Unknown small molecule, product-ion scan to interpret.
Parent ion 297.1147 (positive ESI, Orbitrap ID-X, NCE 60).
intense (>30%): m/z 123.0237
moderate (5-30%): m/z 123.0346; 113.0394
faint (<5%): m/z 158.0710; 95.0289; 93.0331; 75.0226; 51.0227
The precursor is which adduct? [M+H]+
Which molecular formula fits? C16H13FN4O
Which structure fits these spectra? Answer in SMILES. Cn1cnc(-c2cccc(NC(=O)c3ccc(F)cc3)c2)n1
